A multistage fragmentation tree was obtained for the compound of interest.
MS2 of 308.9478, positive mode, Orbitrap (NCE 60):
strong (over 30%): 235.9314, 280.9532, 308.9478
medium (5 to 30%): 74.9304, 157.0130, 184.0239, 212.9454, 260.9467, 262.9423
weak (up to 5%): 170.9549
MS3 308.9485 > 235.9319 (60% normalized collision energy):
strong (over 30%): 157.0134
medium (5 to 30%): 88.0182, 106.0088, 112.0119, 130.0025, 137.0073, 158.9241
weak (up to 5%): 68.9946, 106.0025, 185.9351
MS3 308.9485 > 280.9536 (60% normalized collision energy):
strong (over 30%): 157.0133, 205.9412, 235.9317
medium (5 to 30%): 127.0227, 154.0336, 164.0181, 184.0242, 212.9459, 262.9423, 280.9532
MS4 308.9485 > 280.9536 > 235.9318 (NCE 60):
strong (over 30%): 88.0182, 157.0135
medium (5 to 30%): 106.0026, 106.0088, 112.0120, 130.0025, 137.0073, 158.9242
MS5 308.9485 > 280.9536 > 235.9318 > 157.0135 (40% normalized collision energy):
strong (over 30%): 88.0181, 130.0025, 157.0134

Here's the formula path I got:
C9H5BrF3N2O2+ -(CO)-> C8H5BrF3N2O+ -(CH3NO)-> C7H2BrF3N+
Adduct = [M+H]+
Formula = C9H4BrF3N2O2
Smiles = O=C(O)c1cn2cc(Br)cc(C(F)(F)F)c2n1
